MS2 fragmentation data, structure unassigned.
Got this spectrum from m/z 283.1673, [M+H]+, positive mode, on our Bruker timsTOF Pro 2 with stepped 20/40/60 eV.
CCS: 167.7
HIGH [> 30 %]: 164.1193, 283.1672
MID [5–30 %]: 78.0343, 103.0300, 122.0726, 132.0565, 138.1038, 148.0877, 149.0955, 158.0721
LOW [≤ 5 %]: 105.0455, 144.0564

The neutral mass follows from [M+H]+ as 283.1673 - 1.0073 = 282.1600 Da.
Filtering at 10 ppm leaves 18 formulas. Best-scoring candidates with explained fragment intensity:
C12H19FN6O -1.5 ppm, 83%
C14H22F4O -2.3 ppm, 22%
C15H18N6 +2.6 ppm, 100%
C14H23ClN4 -3.9 ppm, 71%
C12H22N6S -9.4 ppm, 83%
Best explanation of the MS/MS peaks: C15H18N6 (+2.6 ppm, RDBE 10).
Interpreting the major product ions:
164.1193 C9H14N3+, loss of C6H5N3
158.0721 C9H8N3+, loss of C6H11N3
148.0877 C8H10N3+, loss of C7H9N3
132.0565 C7H6N3+, loss of C8H13N3
122.0726 C6H8N3+, loss of C9H11N3
Matched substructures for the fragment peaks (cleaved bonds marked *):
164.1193 *C1CCc2nnc(C(C)C)n2C1
132.0565 *C(*)Nc1ncccc1C#N
Pretty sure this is CC(C)c1nnc2n1CC(Nc1ncccc1C#N)CC2 - formula checks out as C15H18N6.
